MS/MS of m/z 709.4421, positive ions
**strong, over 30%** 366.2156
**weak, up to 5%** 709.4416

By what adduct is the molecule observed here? [2M+Na]+. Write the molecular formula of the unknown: C20H29N3O2. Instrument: Bruker timsTOF Pro 2. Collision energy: 20 eV. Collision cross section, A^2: 279.0.
